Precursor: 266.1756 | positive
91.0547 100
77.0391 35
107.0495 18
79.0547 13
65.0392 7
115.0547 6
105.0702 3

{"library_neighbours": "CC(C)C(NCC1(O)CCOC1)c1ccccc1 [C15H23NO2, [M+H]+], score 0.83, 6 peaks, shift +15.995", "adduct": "[M+H]+", "formula": "C15H23NO3", "groups": "alcohol, tertiary amine, benzene ring, pyrrolidine", "smiles": "CCOc1ccccc1CN1CCC(CO)(CO)C1", "name": "{1-[(2-ethoxyphenyl)methyl]-3-(hydroxymethyl)pyrrolidin-3-yl}methanol", "instrument": "Bruker timsTOF Pro 2", "collision_energy": "60 eV", "ccs": "160.0"}
